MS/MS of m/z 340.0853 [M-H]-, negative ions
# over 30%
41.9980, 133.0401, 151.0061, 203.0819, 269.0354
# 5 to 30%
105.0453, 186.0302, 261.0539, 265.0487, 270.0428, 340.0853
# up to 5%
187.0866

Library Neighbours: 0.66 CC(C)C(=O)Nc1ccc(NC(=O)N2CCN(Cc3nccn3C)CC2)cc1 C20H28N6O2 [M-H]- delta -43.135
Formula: C18H16ClN3O2
Fragments: 261.0539 C15H7N3O2-, 151.0061 C7H4ClN2-, 41.9980 CNO-
Smiles: CC(C)C(=O)Nc1ccc(-c2nc(-c3ccc(Cl)cc3)no2)cc1
Instrument: Orbitrap ID-X
Collision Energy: NCE 45
